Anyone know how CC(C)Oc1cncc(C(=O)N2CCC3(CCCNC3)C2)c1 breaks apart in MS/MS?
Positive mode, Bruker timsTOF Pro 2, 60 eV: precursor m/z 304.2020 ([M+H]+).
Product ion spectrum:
76.0187:4 77.0392:3 79.0550:5 82.0653:3 94.0293:100 95.0861:4 96.0452:11 96.0812:7 110.0971:12 122.0241:39 124.0397:15 124.1125:4
